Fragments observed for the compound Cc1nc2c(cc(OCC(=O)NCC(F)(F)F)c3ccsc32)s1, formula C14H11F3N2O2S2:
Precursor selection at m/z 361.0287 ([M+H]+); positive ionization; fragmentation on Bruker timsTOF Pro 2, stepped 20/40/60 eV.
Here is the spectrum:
361.0293;100,220.9968;93,151.9754;33,222.9936;11,219.9888;10,191.9943;6,205.9731;5,234.0042;5,193.0015;4,180.9780;4,108.0033;4,153.9711;3,160.0221;3,179.9703;2
Collision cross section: 175.1
